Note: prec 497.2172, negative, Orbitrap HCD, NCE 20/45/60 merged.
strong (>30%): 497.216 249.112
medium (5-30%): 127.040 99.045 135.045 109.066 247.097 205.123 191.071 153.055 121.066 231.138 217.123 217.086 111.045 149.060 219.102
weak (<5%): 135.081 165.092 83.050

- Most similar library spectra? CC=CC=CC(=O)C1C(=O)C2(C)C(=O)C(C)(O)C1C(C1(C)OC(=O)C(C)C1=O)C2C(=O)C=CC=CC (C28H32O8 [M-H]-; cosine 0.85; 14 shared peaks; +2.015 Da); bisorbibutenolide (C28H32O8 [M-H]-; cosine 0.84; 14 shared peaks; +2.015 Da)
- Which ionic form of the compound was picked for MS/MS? [M-H]-
- What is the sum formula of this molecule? C28H34O8
- Can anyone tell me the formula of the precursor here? C28H33O8-
- Peak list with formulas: 249.112 C14H17O4-, 127.040 C6H7O3-, 99.045 C5H7O2-
- The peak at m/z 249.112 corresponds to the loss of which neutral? C14H16O4
- Compound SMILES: C1(C)(O)C(=O)C2(C)C(=O)C(=C(O)C=CC=CC)C1C(C1(C)OC(=O)C(C)=C1O)C2C(=O)CCC=CC
- Which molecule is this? Dihydrotrichotetronine
- Organisms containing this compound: Trichoderma citrinoviride
